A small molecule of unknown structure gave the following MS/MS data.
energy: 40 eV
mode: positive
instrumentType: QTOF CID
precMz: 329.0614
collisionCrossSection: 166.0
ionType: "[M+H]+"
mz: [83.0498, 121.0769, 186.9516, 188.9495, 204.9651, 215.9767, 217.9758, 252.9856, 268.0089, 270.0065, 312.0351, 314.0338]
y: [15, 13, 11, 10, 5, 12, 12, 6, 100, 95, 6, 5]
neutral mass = 328.0535
formula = C12H17BrN4O2
smiles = COc1nc(N2CCC(CC(N)=O)CC2)ncc1Br
